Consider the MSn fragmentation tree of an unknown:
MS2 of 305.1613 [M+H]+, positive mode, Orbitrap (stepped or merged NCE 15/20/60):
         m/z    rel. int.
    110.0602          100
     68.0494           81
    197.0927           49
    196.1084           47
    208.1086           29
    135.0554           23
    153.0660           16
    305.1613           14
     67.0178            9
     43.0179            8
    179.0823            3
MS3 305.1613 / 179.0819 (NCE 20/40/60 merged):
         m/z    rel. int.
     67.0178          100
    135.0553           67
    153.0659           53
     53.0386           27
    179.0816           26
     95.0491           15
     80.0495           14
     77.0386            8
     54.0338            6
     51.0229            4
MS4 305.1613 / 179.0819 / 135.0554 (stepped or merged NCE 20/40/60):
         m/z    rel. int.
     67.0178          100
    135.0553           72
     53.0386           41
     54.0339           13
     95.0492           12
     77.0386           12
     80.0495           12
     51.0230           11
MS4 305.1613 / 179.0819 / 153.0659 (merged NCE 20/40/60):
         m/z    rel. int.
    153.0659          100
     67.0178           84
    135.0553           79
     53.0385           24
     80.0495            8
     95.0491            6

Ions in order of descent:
C15H21N4O3+, minus C6H10N2O gives C9H11N2O2+, minus C2H4O gives C7H7N2O+
C15H21N4O3+, minus C6H10N2O gives C9H11N2O2+, minus C2H2 gives C7H9N2O2+
FORMULA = C15H20N4O3
SMILES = Cc1noc(C)c1CNC(=O)c1n[nH]c2c1CC(C)OC2C
